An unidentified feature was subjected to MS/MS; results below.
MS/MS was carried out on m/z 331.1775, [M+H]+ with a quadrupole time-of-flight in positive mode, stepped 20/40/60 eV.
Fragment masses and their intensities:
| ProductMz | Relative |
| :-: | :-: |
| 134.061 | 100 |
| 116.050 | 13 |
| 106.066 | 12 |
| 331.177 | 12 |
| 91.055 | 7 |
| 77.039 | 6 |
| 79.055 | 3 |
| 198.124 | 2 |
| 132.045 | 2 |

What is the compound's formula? C17H22N4O3. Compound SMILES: CNc1ccccc1C(=O)N1CCOC(c2nnc(C(C)C)o2)C1.
